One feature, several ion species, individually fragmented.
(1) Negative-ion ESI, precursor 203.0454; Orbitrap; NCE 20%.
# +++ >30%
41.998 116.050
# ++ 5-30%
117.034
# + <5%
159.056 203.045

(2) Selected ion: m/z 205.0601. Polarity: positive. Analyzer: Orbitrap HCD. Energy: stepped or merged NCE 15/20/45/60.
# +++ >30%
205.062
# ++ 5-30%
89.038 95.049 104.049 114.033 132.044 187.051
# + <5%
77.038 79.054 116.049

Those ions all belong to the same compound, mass 204.0527 from 203.0454 as [M-H]-; 204.0528 from 205.0601 as [M+H]+.
Deduce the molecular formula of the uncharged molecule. C10H8N2O3
Which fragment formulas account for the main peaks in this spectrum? from the [M+H]+ precursor, 132.044 C8H6NO+, 116.049 C8H6N+, 114.033 C8H4N+, 104.049 C7H6N+, 89.038 C7H5+
SMILES: N1N=C(C(=O)O)C(c2ccccc2)C1=O
